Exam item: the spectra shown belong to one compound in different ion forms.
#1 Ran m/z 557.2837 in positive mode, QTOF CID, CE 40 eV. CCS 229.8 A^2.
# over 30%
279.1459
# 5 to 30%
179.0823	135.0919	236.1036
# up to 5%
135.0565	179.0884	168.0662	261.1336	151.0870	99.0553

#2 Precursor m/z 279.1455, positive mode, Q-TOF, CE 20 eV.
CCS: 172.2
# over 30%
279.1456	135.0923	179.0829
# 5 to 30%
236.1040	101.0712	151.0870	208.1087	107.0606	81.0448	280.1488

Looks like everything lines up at 278.1382 from 557.2837 as [2M+H]+; 278.1382 from 279.1455 as [M+H]+ neutral.
{"formula": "C13H18N4O3", "fragments": "from the [M+H]+ precursor, 236.1040 C11H14N3O3+; 179.0829 C9H11N2O2+; 151.0870 C8H11N2O+; 135.0923 C8H11N2+; 101.0712 C4H9N2O+", "smiles": "CN1CN(C(=O)C2CCCOC2c2cn[nH]c2)CC1=O"}
